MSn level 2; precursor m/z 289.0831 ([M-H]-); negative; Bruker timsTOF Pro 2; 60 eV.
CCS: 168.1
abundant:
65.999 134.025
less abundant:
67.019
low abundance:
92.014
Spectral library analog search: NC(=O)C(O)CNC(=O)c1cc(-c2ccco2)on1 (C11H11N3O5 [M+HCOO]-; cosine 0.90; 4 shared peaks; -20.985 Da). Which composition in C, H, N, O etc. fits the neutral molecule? C14H14N2O5. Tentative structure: O=C(O)C1CCCN(C(=O)c2cc(-c3ccco3)on2)C1.
